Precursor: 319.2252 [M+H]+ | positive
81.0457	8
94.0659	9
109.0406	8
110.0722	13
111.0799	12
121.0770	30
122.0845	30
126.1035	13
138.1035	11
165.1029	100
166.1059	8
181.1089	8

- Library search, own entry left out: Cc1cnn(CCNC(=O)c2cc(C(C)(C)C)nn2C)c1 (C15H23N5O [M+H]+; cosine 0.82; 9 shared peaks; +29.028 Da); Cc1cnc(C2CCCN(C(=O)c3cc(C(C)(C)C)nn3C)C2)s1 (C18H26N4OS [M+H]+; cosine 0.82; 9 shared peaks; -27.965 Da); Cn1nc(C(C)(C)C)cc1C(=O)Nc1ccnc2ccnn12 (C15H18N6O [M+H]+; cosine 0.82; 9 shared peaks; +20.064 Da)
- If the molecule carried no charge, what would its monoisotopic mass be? 318.2168
- Formula: C16H26N6O
- Assign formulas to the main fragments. 165.1029 C9H13N2O+, 138.1035 C7H12N3+, 126.1035 C6H12N3+, 122.0845 C7H10N2+, 121.0770 C7H9N2+, 110.0722 C5H8N3+, 109.0406 C5H5N2O+, 81.0457 C4H5N2+
- Which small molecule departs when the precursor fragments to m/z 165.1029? C7H14N4
- 2D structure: CC(C)c1nnc(CNC(=O)c2cc(C(C)(C)C)nn2C)n1C
- Instrument: Bruker timsTOF Pro 2
- Collision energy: 60 eV
- CCS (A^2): 191.6
